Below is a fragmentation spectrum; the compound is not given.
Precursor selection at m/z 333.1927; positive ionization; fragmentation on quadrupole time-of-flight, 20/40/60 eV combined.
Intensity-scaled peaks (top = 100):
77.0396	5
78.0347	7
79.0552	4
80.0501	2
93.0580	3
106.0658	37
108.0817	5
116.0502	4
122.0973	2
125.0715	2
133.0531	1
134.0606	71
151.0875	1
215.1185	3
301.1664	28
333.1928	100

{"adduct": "[M+H]+", "formula": "C17H24N4O3", "smiles": "CCc1cnccc1C(=O)N1CCC2C(C1)NC(=O)N2CCOC", "name": "(3aR,7aS)-5-(3-ethylpyridine-4-carbonyl)-1-(2-methoxyethyl)-octahydro-1H-imidazo[4,5-c]pyridin-2-one"}
